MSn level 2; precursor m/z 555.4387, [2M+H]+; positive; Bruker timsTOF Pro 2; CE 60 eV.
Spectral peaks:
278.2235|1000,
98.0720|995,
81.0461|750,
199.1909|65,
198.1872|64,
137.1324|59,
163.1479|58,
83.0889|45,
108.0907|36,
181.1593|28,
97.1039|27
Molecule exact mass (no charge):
277.2154
Interpreted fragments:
278.2235 C16H28N3O+, 198.1872 C12H24NO+, 137.1324 C10H17+, 98.0720 C4H8N3+, 81.0461 C4H5N2+
What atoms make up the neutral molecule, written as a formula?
C16H27N3O
RDB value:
5
SMILES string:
C(C(=O)NCc1ncc[nH]1)C1CCC(C(C)(C)C)CC1
